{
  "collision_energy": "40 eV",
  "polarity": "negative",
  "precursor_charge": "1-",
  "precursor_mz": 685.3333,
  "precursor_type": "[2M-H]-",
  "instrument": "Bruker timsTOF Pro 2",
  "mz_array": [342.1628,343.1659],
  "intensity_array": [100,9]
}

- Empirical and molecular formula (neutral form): C19H22FN3O2
- For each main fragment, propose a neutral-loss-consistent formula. 342.1628 C19H21FN3O2-
